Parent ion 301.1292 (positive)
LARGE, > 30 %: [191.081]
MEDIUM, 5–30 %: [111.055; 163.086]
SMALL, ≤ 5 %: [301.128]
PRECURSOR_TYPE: [M+H]+
What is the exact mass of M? 300.1222
Identify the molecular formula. C15H16N4O3
Note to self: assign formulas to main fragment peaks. 191.081 C10H11N2O2+; 163.086 C9H11N2O+; 111.055 C5H7N2O+
Seeing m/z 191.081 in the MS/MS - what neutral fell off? C5H6N2O
Functional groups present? amide, pyridine
SMILES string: CC(C(=O)Nc1ncccc1O)n1nc2c(cc1=O)CCC2
MS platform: Orbitrap ID-X
Collision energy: NCE 20%
